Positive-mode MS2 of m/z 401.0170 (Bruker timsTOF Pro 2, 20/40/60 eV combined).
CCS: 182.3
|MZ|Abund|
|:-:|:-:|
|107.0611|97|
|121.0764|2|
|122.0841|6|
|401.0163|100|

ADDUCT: [M+H]+
NEUTRAL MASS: 400.0092
FORMULA: C15H17BrN2O4S
SMILES: CCN(c1cccnc1)S(=O)(=O)c1cc(OC)c(OC)cc1Br
